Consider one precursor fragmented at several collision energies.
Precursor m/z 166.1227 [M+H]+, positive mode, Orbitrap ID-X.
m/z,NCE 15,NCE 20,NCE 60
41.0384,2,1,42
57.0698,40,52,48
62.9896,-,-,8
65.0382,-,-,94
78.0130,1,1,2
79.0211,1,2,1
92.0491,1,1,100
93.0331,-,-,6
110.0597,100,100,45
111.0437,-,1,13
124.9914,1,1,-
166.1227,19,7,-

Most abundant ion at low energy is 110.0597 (C6H8NO+); at high energy it is 92.0491 (C6H6N+).
Which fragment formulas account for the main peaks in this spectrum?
110.0597 C6H8NO+; 92.0491 C6H6N+; 65.0382 C5H5+; 57.0698 C4H9+; 41.0384 C3H5+
Neutral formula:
C10H15NO
Any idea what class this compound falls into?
Benzenoids > Phenol ethers
Which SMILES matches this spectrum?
CC(C)COc1ccccc1N
So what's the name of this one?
2-(2-methylpropoxy)aniline
